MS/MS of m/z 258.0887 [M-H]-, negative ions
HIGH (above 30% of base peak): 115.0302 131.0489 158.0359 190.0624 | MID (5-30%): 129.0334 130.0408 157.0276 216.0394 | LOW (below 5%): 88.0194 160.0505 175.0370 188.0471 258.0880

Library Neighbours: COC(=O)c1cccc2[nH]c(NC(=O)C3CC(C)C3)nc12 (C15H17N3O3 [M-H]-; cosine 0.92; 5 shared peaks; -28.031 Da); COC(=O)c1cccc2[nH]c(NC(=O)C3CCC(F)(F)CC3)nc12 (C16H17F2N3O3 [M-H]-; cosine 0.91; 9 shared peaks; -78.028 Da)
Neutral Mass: 259.0957
Formula: C13H13N3O3
Precursor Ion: C13H12N3O3-
Groups: ester, amide, methoxy, benzene ring, imidazole
Smiles: COC(=O)c1cccc2[nH]c(NC(=O)C3CC3)nc12
Name: methyl 2-cyclopropaneamido-1H-1,3-benzodiazole-4-carboxylate
Instrument: Bruker timsTOF Pro 2
Collision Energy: 40 eV
Ccs: 160.2
